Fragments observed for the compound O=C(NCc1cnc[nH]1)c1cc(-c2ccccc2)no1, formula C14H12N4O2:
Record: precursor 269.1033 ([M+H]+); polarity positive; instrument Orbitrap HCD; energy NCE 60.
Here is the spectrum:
[54.034,0.117] "C3H4N+"
[81.044,1.000] "C4H5N2+"
[95.049,0.027]
[116.049,0.024] "C8H6N+"
[144.044,0.062] "C9H6NO+"
